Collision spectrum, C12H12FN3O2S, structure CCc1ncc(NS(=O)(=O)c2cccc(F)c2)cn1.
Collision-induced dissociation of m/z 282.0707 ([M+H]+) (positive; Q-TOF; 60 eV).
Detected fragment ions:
S (> 30 %):
122.0723 95.0609
M (5–30 %):
108.0571 81.0447
W (≤ 5 %):
108.0530 68.0488 68.0380 67.0293
CCS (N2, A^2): 162.9
